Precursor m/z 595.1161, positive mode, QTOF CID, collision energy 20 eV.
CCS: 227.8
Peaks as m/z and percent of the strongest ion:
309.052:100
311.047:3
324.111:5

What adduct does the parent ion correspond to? [2M+Na]+
What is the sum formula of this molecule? C14H11ClN4O
RDB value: 11
